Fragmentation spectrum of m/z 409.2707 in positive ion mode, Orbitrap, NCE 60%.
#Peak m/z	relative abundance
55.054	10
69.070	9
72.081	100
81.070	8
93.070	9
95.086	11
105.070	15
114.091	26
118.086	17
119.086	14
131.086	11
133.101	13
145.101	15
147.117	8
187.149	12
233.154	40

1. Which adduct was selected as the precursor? [M+NH4]+
2. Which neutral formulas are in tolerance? C18H29F4N5 (+2.5 ppm), C22H33NO5 (+2.6 ppm), C20H35F2NO2S (+3.1 ppm), C11H32F2N9O2P (-4.1 ppm), C17H34ClN5O3 (+4.7 ppm); 16 CHNOPSFCl formulas within 5 ppm
3. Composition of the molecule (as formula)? C22H33NO5
4. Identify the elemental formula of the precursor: C22H37N2O5+
5. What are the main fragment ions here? 233.154 C15H21O2+; 145.101 C11H13+; 133.101 C10H13+; 119.086 C9H11+; 118.086 C5H12NO2+; 114.091 C6H12NO+; 105.070 C8H9+; 72.081 C4H10N+
6. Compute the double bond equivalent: 7
7. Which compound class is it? Naphthofurans
8. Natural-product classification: Terpenoids; Sesquiterpenoids; Drimane sesquiterpenoids
9. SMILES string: CC1(C)CCC(OC(=O)C(NC(C)=O)C(C)C)C2(C)C3=C(CCC12)C(=O)OC3
10. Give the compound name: Purpuride
11. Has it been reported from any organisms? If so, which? Penicillium purpurogenum
